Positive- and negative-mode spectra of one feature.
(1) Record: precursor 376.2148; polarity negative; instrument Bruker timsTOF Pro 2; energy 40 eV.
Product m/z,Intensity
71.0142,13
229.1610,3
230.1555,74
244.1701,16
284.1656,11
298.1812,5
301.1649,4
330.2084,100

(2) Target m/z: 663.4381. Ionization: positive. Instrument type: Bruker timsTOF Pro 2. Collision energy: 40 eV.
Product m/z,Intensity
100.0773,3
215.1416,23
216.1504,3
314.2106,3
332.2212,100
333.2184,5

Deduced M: 331.2166 from 376.2148 as [M+HCOO]-; 331.2154 from 663.4381 as [2M+H]+.
{"formula": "C20H29NO3", "fragments": "from the [M+HCOO]- precursor, 330.2084 C20H28NO3-; 284.1656 C18H22NO2-; 244.1701 C16H22NO-; 230.1555 C15H20NO-; 71.0142 C3H3O2-", "name": "N-[(3-hydroxyoxolan-3-yl)methyl]-5,5,8,8-tetramethyl-5,6,7,8-tetrahydronaphthalene-2-carboxamide", "smiles": "C1CC(C)(C)c2cc(C(=O)NCC3(O)CCOC3)ccc2C1(C)C"}
